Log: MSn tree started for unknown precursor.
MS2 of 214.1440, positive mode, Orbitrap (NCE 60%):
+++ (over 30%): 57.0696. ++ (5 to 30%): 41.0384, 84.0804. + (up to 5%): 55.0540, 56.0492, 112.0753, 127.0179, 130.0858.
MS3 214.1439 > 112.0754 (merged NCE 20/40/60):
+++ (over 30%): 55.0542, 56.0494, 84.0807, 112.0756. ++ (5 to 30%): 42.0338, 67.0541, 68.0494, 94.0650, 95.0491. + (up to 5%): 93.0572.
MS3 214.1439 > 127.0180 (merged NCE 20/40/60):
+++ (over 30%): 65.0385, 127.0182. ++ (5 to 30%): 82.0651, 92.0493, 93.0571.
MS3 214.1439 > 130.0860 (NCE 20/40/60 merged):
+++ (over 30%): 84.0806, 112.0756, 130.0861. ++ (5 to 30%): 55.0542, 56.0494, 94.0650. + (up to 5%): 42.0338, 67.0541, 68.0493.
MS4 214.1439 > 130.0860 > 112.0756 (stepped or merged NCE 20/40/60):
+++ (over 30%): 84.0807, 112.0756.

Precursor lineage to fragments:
C11H20NO3+ -(C5H10O2)-> C6H10NO+
C11H20NO3+ -(C5H8O)-> C6H12NO2+ -(H2O)-> C6H10NO+
Which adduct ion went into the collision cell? [M+H]+
Formula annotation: C11H19NO3
Known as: 1-(2,2-dimethylpropanoyl)piperidine-4-carboxylic acid
What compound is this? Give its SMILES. O=C(O)C1CCN(C(=O)C(C)(C)C)CC1
